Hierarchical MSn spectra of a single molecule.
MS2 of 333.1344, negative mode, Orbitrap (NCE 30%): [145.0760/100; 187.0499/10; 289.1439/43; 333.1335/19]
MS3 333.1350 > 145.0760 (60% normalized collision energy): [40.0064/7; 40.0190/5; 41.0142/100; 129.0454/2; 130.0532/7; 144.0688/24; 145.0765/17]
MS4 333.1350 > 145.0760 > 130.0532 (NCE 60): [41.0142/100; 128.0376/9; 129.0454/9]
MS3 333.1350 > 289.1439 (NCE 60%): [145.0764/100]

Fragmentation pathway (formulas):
C19H17N4O2- -(CO2)-> C18H17N4-
Ionized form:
[M-H]-
Write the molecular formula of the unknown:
C19H18N4O2
Annotated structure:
Cc1cc(C)cc(Nc2nccc(Nc3ccc(C(=O)O)cc3)n2)c1
